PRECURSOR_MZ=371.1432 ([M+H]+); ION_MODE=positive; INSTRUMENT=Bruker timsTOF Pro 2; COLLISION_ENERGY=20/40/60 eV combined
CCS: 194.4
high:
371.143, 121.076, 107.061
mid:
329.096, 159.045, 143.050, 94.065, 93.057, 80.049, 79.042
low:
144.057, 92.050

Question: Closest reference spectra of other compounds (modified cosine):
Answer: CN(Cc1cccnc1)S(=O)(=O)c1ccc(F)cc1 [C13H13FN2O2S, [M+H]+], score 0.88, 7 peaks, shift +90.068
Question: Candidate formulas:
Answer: C20H22N2O3S (+2.2 ppm), C11H23ClN6O6 (-2.3 ppm), C15H23ClN6OS (+4.5 ppm), C16H18N8OS (+9.4 ppm); 105 CHNOPSFCl formulas within 10 ppm
Question: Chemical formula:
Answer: C20H22N2O3S
Question: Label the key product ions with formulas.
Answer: 329.096 C17H17N2O3S+; 143.050 C10H7O+; 121.076 C7H9N2+; 107.061 C6H7N2+; 94.065 C6H8N+; 93.057 C6H7N+; 80.049 C5H6N+; 79.042 C5H5N+
Question: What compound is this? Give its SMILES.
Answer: CC(C)Oc1ccc(S(=O)(=O)N(C)Cc2cccnc2)c2ccccc12
